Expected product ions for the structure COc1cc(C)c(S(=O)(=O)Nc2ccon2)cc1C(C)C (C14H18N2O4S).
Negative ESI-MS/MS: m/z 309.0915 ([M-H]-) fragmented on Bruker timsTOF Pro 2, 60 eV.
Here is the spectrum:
mz,intensity,formula
164.0845,7,
163.1123,4,C11H15O-
149.0605,13,
148.0890,100,C10H12O-
147.0810,5,C10H11O-
133.0656,98,
91.0548,2,C7H7-
63.9616,5,O2S-
